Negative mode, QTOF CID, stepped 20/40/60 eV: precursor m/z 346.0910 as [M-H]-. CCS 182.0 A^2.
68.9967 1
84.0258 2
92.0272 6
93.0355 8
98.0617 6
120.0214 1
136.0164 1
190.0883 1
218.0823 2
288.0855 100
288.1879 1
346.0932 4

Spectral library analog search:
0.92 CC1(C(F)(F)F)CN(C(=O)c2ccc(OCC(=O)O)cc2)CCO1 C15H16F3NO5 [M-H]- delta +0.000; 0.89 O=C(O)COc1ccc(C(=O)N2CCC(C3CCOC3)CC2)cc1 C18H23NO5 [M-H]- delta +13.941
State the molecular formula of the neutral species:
C15H16F3NO5
Key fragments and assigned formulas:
288.0855 C13H13F3NO3-; 98.0617 C5H8NO-; 92.0272 C6H4O-
Proposed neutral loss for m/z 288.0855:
C2H2O2
functional_groups:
carboxylic acid, amide, benzene ring, morpholine, trifluoromethyl
Tentative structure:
CC1CN(C(=O)c2ccc(OCC(=O)O)cc2)CC(C(F)(F)F)O1
Record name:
2-{4-[2-methyl-6-(trifluoromethyl)morpholine-4-carbonyl]phenoxy}acetic acid
